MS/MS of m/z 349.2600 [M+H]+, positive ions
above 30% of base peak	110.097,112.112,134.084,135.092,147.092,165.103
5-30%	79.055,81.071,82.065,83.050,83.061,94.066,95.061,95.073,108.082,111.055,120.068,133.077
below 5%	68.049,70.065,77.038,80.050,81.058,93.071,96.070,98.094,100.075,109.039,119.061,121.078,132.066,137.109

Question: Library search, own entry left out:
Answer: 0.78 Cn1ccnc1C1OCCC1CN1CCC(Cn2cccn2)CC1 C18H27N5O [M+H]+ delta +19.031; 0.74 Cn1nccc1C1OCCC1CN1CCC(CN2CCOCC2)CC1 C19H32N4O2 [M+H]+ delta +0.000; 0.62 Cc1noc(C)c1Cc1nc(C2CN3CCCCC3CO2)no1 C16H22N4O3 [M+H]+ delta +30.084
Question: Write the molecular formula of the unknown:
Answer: C19H32N4O2
Question: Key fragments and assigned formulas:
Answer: 165.103 C9H13N2O+, 112.112 C7H14N+, 110.097 C7H12N+
Question: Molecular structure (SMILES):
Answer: Cn1ccnc1C1OCCC1CN1CCC(CN2CCOCC2)CC1
Question: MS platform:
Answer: Bruker timsTOF Pro 2
Question: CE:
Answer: 60 eV
Question: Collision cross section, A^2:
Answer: 188.8
